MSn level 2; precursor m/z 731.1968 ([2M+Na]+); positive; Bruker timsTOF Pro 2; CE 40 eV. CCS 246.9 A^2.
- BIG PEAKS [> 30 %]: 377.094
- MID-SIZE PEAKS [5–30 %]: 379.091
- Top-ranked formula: C19H18N2O3S
- Ion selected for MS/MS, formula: C38H36N4NaO6S2+
